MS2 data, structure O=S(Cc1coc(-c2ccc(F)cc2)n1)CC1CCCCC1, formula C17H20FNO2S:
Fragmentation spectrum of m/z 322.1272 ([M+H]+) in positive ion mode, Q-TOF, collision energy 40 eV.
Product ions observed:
**Large [30-100%]** 121.045
**Medium [5-30%]** 101.039; 122.041; 148.056; 177.059
**Small [0-5%]** 95.086; 123.025; 176.051
Collision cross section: 177.2
